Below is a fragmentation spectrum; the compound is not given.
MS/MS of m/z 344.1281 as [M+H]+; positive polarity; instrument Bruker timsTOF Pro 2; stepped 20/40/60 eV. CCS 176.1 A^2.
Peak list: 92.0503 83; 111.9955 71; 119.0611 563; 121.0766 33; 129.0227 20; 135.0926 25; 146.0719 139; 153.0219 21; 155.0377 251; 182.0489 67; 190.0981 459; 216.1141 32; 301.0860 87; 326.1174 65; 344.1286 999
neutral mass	343.1200
precursor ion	C17H19ClN5O+
fragments	301.0860 C15H14ClN4O+; 190.0981 C10H12N3O+; 155.0377 C7H8ClN2+; 146.0719 C8H8N3+; 119.0611 C7H7N2+
formula	C17H18ClN5O
rdbe	11
groups	amide, aniline nitrogen, pyridine, piperazine, pyrimidine, aryl chloride
smiles	O=C(c1ccnc(C2CC2)n1)N1CCN(c2ccc(Cl)cn2)CC1
